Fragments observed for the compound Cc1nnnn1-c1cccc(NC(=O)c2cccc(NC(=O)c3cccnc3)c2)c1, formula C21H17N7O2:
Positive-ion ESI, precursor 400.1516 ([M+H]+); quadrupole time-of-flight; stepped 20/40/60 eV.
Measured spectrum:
{"data": [[78.034, 13], [106.029, 38], [120.045, 5], [142.066, 4], [169.076, 7], [170.061, 11], [197.072, 24], [225.067, 100], [249.113, 4], [354.135, 5], [372.147, 7], [400.153, 4]]}
